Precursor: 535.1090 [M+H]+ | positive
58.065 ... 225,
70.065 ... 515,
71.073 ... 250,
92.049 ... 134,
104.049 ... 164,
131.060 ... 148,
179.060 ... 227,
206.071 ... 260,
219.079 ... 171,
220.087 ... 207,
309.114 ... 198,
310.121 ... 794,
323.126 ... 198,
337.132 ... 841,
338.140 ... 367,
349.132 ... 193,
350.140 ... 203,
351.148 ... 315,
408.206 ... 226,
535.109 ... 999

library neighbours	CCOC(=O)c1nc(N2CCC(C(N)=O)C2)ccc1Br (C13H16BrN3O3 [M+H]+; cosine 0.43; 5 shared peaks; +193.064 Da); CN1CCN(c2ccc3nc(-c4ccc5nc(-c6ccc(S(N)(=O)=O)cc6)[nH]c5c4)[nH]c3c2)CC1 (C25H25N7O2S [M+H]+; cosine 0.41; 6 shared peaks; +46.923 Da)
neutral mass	534.1029
formula	C25H23IN6
groups	tertiary amine, aniline nitrogen, benzene ring, piperazine, imidazole
smiles	CN1CCN(c2ccc3nc(-c4ccc5nc(-c6ccccc6I)[nH]c5c4)[nH]c3c2)CC1
name	ortho-iodoHoechst 33258
instrument	Orbitrap ID-X, MSn scans merged into one pseudo-MS2
collision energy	stepped or merged NCE 20/40/60
